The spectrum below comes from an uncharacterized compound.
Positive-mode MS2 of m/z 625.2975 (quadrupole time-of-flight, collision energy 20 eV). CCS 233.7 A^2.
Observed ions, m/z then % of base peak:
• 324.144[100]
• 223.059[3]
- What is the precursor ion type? [2M+Na]+
- Predicted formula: C15H19N5O2
- List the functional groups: urea, pyridine, pyrazole
- Canonical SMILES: Cc1cc(NC(=O)NCC2CCCO2)n(-c2ccccn2)n1
